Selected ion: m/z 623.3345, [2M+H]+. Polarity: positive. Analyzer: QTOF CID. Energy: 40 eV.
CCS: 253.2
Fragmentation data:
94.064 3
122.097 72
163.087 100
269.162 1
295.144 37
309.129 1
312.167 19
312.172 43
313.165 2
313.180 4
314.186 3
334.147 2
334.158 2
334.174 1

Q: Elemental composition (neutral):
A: C18H21N3O2
Q: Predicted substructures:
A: amide; aniline nitrogen; benzene ring
Q: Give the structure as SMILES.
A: c1(N(CC)C(=O)CNc2cccc(C(N)=O)c2C)ccccc1
